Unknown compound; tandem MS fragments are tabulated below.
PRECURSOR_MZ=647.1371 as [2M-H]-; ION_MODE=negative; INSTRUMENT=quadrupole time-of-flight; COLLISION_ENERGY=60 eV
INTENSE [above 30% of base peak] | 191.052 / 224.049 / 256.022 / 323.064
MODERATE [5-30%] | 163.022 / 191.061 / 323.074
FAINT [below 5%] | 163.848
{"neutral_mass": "324.0715", "precursor_ion": "C26H31N8O4S4-", "fragments": "224.049 C9H10N3O2S-", "formula": "C13H16N4O2S2", "smiles": "CCn1c(SCCCC#N)nc2cc(S(N)(=O)=O)ccc21"}
